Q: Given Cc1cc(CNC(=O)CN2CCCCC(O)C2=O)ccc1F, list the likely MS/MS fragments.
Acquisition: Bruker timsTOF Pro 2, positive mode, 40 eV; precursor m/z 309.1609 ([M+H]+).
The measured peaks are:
mz:70.0664, RelativeIntensity:90, id:C4H8N+; mz:81.0602, RelativeIntensity:20; mz:85.0654, RelativeIntensity:87, id:C5H9O+; mz:94.0659, RelativeIntensity:20; mz:96.0823, RelativeIntensity:64, id:C6H10N+; mz:114.0918, RelativeIntensity:1000, id:C6H12NO+; mz:123.0608, RelativeIntensity:233, id:C8H8F+; mz:142.0871, RelativeIntensity:308, id:C7H12NO2+; mz:170.0818, RelativeIntensity:56, id:C8H12NO3+
